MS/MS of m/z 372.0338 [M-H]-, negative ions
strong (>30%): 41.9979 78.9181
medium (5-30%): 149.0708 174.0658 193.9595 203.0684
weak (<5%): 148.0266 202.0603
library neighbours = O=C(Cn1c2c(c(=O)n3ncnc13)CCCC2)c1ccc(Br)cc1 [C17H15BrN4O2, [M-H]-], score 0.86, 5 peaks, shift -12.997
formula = C17H16BrN3O2
precursor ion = C17H15BrN3O2-
fragments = 203.0684 C10H9N3O2-; 202.0603 C10H8N3O2-; 174.0658 C9H8N3O-; 78.9181 Br-; 41.9979 CNO-
groups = benzene ring, pyrazole, pyrimidine, aryl bromide
smiles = O=c1[nH]n2c(=O)c3c([nH]c2c1Cc1cccc(Br)c1)CCCC3
instrument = Orbitrap ID-X
collision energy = 60% (normalized)
